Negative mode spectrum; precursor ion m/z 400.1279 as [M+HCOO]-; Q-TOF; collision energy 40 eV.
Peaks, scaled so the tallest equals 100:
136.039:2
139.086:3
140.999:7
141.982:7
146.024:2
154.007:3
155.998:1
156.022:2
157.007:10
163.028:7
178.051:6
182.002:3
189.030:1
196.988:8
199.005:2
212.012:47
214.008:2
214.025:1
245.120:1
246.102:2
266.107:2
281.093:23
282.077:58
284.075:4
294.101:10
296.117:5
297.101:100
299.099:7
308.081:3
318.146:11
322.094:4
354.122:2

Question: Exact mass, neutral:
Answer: 355.1299
Question: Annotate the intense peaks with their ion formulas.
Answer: 318.146 C16H20N3O4-, 297.101 C14H18ClN2O3-, 294.101 C14H17ClN3O2-, 212.012 C9H7ClNO3-, 157.007 C7H6ClO2-
Question: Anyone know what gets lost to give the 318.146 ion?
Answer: CH3ClO2
Question: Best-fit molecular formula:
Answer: C16H22ClN3O4
Question: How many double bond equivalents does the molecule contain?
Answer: 7
Question: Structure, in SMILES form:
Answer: NC(=O)COc1c(Cl)cc(C(=O)N2CCCCC2CN)cc1OC
